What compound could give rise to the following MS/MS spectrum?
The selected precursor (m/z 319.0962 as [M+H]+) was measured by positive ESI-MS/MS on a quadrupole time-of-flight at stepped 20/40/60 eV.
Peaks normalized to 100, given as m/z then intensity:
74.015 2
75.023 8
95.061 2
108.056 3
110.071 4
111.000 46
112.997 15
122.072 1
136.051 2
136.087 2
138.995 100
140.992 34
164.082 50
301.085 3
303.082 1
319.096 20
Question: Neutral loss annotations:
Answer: H2O (water) to 301.085
Question: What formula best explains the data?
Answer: C15H15ClN4O2
Question: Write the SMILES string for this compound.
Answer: Cn1cc(N2CCC(NC(=O)c3ccccc3Cl)C2=O)cn1
